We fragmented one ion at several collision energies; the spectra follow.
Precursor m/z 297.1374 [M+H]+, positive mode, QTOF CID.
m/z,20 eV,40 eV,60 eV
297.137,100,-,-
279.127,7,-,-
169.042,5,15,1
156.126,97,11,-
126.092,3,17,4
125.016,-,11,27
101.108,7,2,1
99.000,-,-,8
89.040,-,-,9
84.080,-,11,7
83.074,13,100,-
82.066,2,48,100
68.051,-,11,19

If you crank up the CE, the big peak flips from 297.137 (C15H22ClN2O2+) to 82.066 (C5H8N+).
1. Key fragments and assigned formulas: 169.042 C9H10ClO+; 156.126 C8H16N2O+; 126.092 C7H12NO+; 125.016 C7H6Cl+; 83.074 C5H9N+; 82.066 C5H8N+; 68.051 C4H6N+
2. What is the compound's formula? C15H21ClN2O2
3. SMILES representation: Cc1cc(Cl)ccc1OC(C)C(=O)N1CCC(CN)C1
